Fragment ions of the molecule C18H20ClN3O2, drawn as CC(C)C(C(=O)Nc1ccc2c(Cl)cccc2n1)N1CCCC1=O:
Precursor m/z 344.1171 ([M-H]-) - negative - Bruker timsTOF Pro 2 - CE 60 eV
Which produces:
  82.0293=61 [C4H4NO-]
  84.0450=30 [C4H6NO-]
  126.0107=43
  141.0473=231
  177.0241=999 [C9H6ClN2-]
CCS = 186.7
